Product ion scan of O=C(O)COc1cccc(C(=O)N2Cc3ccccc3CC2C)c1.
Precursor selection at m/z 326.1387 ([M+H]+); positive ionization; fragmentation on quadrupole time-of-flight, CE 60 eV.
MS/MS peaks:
1) 77.039   26% "C6H5+"
2) 91.055   100% "C7H7+"
3) 92.026   22% "C6H4O+"
4) 109.029   33%
5) 115.055   17% "C9H7+"
6) 116.062   28% "C9H8+"
7) 121.029   17% "C7H5O2+"
8) 179.035   19% "C9H7O4+"
Ion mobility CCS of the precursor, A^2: 177.9
